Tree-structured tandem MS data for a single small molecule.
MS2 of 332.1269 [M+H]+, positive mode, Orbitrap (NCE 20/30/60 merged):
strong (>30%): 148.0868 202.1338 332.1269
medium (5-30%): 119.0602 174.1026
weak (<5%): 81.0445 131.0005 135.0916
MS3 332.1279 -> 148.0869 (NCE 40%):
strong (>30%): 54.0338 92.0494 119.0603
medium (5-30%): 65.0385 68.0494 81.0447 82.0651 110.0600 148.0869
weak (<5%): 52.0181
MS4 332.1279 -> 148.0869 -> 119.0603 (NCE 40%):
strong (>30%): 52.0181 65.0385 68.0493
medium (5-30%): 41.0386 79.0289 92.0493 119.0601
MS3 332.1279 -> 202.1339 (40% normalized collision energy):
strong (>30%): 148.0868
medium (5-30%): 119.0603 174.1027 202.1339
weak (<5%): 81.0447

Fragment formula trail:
C16H19ClN5O+ -(C8H9ClN2O)-> C8H10N3+ -(CH3N)-> C7H7N2+
C16H19ClN5O+ -(C4H3ClN2O)-> C12H16N3+
Question: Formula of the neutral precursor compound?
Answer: C16H18ClN5O
Question: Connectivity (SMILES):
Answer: Clc1cnc(OC2CCN(c3ccnc(C4CC4)n3)CC2)nc1
